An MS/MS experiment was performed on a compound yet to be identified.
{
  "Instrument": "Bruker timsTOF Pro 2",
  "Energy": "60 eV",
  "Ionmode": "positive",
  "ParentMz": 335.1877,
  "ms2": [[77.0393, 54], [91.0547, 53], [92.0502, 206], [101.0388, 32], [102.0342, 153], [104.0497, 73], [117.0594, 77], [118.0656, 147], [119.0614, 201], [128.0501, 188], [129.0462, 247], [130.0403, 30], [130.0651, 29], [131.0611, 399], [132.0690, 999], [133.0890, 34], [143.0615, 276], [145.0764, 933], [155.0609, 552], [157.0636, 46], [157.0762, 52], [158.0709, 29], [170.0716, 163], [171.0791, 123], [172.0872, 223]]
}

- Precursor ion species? [M+H]+
- Monoisotopic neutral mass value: 334.1794
- Parent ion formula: C20H23N4O+
- Determine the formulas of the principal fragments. 155.0609 C10H7N2+; 145.0764 C9H9N2+; 143.0615 C9H7N2+; 132.0690 C8H8N2+; 131.0611 C8H7N2+
- What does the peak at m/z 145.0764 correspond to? C9H9N2+
- What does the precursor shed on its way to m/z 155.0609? C10H16N2O
- What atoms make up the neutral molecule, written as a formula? C20H22N4O
- Equivalents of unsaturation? 12
- Key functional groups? amide, aniline nitrogen, benzene ring, pyrazole
- Canonical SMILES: Cc1cc(C)c(NC(=O)CNc2ccccc2-n2cccn2)c(C)c1
